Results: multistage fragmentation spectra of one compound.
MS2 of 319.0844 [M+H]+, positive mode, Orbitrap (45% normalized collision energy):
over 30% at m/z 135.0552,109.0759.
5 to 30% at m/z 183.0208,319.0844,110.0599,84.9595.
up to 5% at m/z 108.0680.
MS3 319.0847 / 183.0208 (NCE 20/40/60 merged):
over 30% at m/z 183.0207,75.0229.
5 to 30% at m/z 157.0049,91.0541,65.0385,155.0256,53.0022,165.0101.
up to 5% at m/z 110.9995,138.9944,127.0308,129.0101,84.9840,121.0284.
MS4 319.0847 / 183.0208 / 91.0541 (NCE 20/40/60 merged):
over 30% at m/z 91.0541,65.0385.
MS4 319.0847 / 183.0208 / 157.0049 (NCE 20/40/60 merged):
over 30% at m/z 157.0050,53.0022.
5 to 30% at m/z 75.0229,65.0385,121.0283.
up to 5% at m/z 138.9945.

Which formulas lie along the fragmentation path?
C16H16ClN2O3+, minus C7H8N2O gives C9H8ClO2+, minus C2HClO2 gives C7H7+
C16H16ClN2O3+, minus C7H8N2O gives C9H8ClO2+, minus C2H2 gives C7H6ClO2+
formula: C16H15ClN2O3
smiles: Cc1ccncc1NC(=O)Cc1cc(Cl)c2c(c1)OCCO2
